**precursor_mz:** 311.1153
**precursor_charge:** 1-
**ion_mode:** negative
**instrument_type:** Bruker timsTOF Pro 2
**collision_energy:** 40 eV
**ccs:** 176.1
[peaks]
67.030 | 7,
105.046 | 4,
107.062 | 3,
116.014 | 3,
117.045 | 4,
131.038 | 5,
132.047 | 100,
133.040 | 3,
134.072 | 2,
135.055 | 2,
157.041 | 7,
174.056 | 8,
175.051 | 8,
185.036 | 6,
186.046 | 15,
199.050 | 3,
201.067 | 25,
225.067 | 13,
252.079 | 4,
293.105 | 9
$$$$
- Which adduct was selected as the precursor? [M-H]-
- Candidate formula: C16H16N4O3
- Structure, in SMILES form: Cc1nc2ccc(C(=O)NC3CC(O)C3n3cccn3)cc2o1
